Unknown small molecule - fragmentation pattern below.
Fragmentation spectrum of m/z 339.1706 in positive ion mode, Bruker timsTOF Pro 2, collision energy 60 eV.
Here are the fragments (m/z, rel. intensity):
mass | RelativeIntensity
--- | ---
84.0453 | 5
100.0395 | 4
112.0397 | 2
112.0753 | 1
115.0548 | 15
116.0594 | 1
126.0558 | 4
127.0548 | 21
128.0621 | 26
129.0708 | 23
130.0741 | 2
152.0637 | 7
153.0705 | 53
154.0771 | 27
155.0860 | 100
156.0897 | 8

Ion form [M+H]+; neutral M computed as 339.1706 - 1.0073 = 338.1633.
Within 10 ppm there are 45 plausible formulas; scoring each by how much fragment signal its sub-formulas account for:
C20H22N2O3 +0.8 ppm, 100%
C14H23N6O2P +3.9 ppm, 100%
C13H19FN8O2 +5.4 ppm, 100%
C16H18N8O +8.8 ppm, 96%
Candidate C20H22N2O3 preferred (+0.8 ppm, RDBE 11); candidates such as C14H23N6O2P achieve the same coverage only with more heteroatom kinds.
Can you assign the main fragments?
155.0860 C12H11+, loss of C8H12N2O3
154.0771 C12H10+, loss of C8H13N2O3
153.0705 C12H9+, loss of C8H14N2O3
129.0708 C10H9+, loss of C10H14N2O3
128.0621 C10H8+, loss of C10H15N2O3
Annotated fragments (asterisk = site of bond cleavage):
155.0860 *CCc1cccc2ccccc12
154.0771 *CCc1cccc2ccccc12
153.0705 *CCc1cccc2ccccc12
129.0708 *c1cccc2ccccc12
Pretty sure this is CN(CCc1cccc2ccccc12)C(=O)CCN1C(=O)CCC1=O - formula checks out as C20H22N2O3.
